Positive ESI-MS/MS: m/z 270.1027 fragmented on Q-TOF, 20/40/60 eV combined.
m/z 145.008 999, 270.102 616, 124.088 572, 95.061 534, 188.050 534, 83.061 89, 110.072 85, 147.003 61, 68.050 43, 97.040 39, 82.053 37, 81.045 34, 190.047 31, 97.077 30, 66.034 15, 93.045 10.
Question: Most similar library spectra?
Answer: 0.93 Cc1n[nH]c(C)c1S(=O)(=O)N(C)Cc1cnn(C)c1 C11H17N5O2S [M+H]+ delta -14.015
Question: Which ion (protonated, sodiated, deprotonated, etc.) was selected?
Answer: [M+H]+
Question: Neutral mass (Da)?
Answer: 269.0946
Question: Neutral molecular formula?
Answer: C10H15N5O2S
Question: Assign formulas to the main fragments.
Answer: 188.050 C6H10N3O2S+, 145.008 C4H5N2O2S+, 124.088 C6H10N3+, 110.072 C5H8N3+, 95.061 C5H7N2+, 83.061 C4H7N2+, 82.053 C4H6N2+, 81.045 C4H5N2+
Question: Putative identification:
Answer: N,5-dimethyl-N-[(1-methyl-1H-pyrazol-4-yl)methyl]-1H-pyrazole-4-sulfonamide
Question: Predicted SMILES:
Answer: n1cc(CN(C)S(=O)(=O)c2cn[nH]c2C)cn1C
